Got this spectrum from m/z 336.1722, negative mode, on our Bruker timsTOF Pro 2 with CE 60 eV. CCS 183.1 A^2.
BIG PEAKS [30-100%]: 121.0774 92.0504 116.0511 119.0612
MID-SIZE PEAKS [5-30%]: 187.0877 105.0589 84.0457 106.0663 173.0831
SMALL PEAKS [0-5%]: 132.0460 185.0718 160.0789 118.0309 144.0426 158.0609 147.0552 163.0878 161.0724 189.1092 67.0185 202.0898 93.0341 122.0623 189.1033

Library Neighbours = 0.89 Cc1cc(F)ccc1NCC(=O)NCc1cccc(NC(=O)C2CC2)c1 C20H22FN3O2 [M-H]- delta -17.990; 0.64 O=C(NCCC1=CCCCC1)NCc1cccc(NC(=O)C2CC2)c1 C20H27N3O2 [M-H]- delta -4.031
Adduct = [M-H]-
Formula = C20H23N3O2
Fragments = 187.0877 C11H11N2O-; 121.0774 C7H9N2-; 119.0612 C7H7N2-; 116.0511 C8H6N-; 106.0663 C7H8N-; 105.0589 C7H7N-; 92.0504 C6H6N-; 84.0457 C4H6NO-
Groups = amide; aniline nitrogen; benzene ring
Smiles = Cc1ccccc1NCC(=O)NCc1cccc(NC(=O)C2CC2)c1
